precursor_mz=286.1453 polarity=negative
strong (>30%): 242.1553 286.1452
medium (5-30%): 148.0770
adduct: [M-H]-
neutral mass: 287.1521
formula: C17H21NO3
fragments: 242.1553 C16H20NO-, 148.0770 C9H10NO-
neutral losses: CO2 (carbon dioxide) to 242.1553
rdbe: 8
smiles: O=C(CCc1ccc(C(=O)O)cc1)NCC1CC=CCC1
instrument: Bruker timsTOF Pro 2
collision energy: 20 eV
ccs: 173.2
